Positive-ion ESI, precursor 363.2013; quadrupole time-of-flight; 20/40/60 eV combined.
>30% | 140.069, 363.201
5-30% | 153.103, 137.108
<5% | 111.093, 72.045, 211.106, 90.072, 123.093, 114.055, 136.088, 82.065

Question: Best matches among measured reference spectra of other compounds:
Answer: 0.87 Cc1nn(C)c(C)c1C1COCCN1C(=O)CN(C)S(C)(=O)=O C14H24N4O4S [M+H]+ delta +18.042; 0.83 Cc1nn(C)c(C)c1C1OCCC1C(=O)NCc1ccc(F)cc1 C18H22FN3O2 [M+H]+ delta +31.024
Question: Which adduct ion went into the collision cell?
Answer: [M+H]+
Question: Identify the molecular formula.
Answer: C16H25F3N4O2
Question: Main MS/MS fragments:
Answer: 211.106 C8H14F3N2O+, 140.069 C5H9F3N+, 111.093 C6H11N2+, 72.045 C3H6NO+
Question: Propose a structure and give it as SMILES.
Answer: Cc1nn(C)c(C)c1C1COCCN1C(=O)C(C)N(C)CC(F)(F)F
